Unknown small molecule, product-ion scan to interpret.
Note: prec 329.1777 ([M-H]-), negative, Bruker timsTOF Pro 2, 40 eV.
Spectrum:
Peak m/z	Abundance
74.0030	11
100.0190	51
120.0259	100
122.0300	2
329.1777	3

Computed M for [M-H]-: 329.1777 + 1.0073 = 330.1850
Accurate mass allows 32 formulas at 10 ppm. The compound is C18H23FN4O (-1.9 ppm, 9 rings plus double bonds).
Explained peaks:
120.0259 C7H3FN-, loss of C11H19N3O
100.0190 C7H2N-, loss of C11H20FN3O
Substructures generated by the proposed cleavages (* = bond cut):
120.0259 *c1ccc(F)c(C#N)c1
100.0190 *c1ccc(*)c(C#N)c1
The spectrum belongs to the C18H23FN4O compound CN1CCC(N2CCC(NC(=O)c3ccc(F)c(C#N)c3)C2)CC1.
